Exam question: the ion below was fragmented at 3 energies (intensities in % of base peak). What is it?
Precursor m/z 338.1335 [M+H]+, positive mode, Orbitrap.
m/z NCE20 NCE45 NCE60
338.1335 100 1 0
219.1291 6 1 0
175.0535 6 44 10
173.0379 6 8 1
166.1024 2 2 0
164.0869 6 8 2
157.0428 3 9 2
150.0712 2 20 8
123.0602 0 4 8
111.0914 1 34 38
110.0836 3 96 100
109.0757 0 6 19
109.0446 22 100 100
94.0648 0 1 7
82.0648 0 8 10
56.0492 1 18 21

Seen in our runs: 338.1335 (C16H21FN3O2S+) tops the low-energy scan, 110.0836 (C6H10N2+) tops the high-energy scan.
Formula: C16H20FN3O2S
Smiles: Cc1nn(C)c(C)c1S(=O)(=O)N(Cc1ccccc1F)C1CC1
